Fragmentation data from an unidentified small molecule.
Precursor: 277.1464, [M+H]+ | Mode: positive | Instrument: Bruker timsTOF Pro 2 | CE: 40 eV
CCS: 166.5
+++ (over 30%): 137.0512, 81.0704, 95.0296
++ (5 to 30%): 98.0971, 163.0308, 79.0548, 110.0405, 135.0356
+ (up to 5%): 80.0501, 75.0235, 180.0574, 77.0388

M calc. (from [M+H]+): 277.1464 - 1.0073 = 276.1391 Da
16 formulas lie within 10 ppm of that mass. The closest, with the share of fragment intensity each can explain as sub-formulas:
C14H17FN4O +1.8 ppm, 100%
C12H22FN2O2P -4.2 ppm, 51%
C7H14F2N10 +7.3 ppm, 87%
C9H20N6O2S +8.3 ppm, 68%
The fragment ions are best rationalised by C14H17FN4O (delta +1.8 ppm, RDBE 8).
Main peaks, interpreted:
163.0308 C8H4FN2O+, loss of C6H14N2
137.0512 C7H6FN2+, loss of C7H12N2O
135.0356 C7H4FN2+, loss of C7H14N2O
98.0971 C6H12N+, loss of C8H6FN3O
95.0296 C6H4F+, loss of C8H14N4O
81.0704 C6H9+, loss of C8H9FN4O
75.0235 C6H3+, loss of C8H15FN4O
Assign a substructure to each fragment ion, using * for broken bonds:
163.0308 *c1nc(-c2ccc(F)cc2)no1
98.0971 *CC1CCC(N)C1
95.0296 *c1ccc(F)cc1
81.0704 *CC1CCC(*)C1
In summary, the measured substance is NC1CCC(CNc2nc(-c3ccc(F)cc3)no2)C1, of composition C14H17FN4O.
